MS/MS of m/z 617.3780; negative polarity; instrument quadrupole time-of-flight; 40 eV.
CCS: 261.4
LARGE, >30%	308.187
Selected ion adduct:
[2M-H]-
MolecularFormula:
C17H27NO4
